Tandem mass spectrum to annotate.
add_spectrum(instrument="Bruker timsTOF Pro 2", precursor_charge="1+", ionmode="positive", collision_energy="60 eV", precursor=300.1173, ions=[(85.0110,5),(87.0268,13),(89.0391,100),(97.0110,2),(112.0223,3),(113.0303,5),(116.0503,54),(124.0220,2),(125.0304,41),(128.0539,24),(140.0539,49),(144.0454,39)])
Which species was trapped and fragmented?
[M+H]+
Identify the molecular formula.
C16H17N3OS
Substructure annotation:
amide, benzene ring, indole, thiazole
Give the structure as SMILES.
CCc1cnc(CCNC(=O)c2cc3ccccc3[nH]2)s1
What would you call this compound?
N-[2-(5-ethyl-1,3-thiazol-2-yl)ethyl]-1H-indole-2-carboxamide
